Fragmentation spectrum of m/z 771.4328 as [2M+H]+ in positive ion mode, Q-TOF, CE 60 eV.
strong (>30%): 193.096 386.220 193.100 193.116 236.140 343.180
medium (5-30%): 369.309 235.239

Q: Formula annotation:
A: C20H27N5O3
Q: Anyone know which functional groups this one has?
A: amide; methoxy; pyridine; piperazine; pyrazole
Q: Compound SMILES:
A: O=C(c1nn(C)c2c1CC(C)OC2C)N1CCN(c2ccc(OC)cn2)CC1
